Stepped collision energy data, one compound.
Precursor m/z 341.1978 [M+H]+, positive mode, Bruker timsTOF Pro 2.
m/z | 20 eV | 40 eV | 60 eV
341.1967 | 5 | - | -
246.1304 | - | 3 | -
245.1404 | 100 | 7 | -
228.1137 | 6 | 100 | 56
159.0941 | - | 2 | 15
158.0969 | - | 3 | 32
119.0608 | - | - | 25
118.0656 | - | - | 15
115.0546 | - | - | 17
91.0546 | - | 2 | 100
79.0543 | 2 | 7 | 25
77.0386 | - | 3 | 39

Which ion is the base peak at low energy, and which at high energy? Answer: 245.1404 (C13H17N4O+) and 91.0546 (C7H7+), respectively.
- Note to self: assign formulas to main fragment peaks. 245.1404 C13H17N4O+, 228.1137 C13H14N3O+, 91.0546 C7H7+, 79.0543 C6H7+, 77.0386 C6H5+
- Formula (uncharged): C19H24N4O2
- Deduced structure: Cc1nc(C(=O)NC2C=CC(CO)C2)nn1-c1ccccc1C(C)C
